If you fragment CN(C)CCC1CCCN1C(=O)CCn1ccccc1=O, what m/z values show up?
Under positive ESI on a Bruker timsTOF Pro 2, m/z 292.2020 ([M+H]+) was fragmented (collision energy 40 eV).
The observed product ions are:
70.0652 11 C4H8N+
96.0446 4 C5H6NO+
98.0965 2 C6H12N+
124.0761 34 C7H10NO+
152.1077 100 C9H14NO+
197.1653 2 C11H21N2O+
